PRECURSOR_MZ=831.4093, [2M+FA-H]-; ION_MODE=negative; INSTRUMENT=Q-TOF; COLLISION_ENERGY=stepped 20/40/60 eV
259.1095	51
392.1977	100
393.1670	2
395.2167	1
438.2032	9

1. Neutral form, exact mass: 393.2052
2. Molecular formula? C23H27N3O3
3. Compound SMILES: CCc1ccccc1N1CC(C(=O)Nc2ccc(CC(=O)N(C)C)cc2)CC1=O
